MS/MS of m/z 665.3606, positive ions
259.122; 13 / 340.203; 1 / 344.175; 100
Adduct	[2M+Na]+
Formula	C17H24FN3O2
Fragments	259.122 C13H17FN2NaO+
Rdbe	7
Name	N3-[(2-fluorophenyl)methyl]-N1-(propan-2-yl)piperidine-1,3-dicarboxamide
Smiles	c1ccc(CNC(=O)C2CCCN(C(=O)NC(C)C)C2)c(F)c1
Instrument	Bruker timsTOF Pro 2
Collision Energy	60 eV
Ccs	254.6
